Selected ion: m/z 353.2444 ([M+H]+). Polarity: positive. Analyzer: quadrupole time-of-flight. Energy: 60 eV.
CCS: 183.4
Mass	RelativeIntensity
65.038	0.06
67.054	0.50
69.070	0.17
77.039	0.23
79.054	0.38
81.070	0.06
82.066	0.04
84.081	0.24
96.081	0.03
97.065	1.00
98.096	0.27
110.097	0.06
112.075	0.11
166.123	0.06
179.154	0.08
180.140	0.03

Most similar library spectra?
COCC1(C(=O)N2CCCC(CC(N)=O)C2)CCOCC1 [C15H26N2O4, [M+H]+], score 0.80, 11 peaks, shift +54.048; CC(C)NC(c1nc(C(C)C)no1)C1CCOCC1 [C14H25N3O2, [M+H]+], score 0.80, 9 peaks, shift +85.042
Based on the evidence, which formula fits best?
C19H32N2O4
Tentative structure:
COCC1(C(=O)N2CCC(CN3CCCCC3=O)CC2)CCOCC1
